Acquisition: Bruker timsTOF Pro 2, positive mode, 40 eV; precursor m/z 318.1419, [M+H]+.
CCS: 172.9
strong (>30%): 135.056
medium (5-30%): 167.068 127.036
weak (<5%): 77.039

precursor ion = C17H18F2N3O+
diagnostic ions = 77.039 = phenyl
formula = C17H17F2N3O
groups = amide; benzene ring; pyrrolidine; pyrazole; aryl fluoride
smiles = O=C(c1n[nH]c2c1CCC2)N1CCCC1c1ccc(F)c(F)c1
name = 1-{1H,4H,5H,6H-cyclopenta[c]pyrazole-3-carbonyl}-2-(3,4-difluorophenyl)pyrrolidine
